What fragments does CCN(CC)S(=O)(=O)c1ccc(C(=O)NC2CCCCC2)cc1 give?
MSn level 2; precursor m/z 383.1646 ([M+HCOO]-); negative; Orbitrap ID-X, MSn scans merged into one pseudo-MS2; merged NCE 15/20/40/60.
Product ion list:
Large (> 30 %): m/z 44.998, 337.159
Medium (5–30 %): m/z 136.043, 139.993, 184.043
Small (≤ 5 %): m/z 63.962, 345.103
